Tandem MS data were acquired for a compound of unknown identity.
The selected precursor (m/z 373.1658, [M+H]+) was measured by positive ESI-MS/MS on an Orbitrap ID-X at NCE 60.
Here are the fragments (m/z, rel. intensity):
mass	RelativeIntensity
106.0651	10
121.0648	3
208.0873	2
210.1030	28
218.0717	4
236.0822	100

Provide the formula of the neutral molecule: C22H20N4O2
Compute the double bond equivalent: 15
Which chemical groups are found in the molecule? methoxy, urea, benzene ring, pyridine, imidazole
SMILES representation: N(C(=O)NCc1ccc(OC)cc1)c1ccccc1-c1cn2ccccc2n1
